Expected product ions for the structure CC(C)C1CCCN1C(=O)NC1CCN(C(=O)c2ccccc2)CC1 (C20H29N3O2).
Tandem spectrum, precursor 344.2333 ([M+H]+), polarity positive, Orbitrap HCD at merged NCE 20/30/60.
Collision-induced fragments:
55.0540 51 C4H7+
69.0695 13 C5H9+
82.0649 2 C5H8N+
84.0805 21 C5H10N+
95.0487 6 C6H7O+
95.0852 9 C7H11+
97.1009 7 C7H13+
98.0961 10 C6H12N+
105.0332 28 C7H5O+
112.1118 5 C7H14N+
114.1275 41 C7H16N+
140.1069 100 C8H14NO+
187.1229 25 C12H15N2+
188.1070 3 C12H14NO+
231.1129 32 C13H15N2O2+
344.2332 6 C20H30N3O2+
